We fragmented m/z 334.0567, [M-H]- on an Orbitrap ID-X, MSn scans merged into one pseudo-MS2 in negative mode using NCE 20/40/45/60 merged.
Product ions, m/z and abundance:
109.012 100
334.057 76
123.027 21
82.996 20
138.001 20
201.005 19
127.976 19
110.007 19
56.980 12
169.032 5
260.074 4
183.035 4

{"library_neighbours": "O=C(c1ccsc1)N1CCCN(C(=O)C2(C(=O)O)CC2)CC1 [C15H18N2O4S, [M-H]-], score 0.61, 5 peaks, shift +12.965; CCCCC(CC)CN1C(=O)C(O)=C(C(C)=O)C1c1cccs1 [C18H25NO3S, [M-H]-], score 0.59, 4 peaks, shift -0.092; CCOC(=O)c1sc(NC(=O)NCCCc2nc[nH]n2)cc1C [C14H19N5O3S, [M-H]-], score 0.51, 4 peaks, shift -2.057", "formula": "C16H17NO3S2", "fragments": "138.001 C6H4NOS-, 123.027 C7H7S-, 109.012 C6H5S-", "smiles": "CCOC(=O)c1sc(NC(=O)CSc2ccccc2)cc1C"}
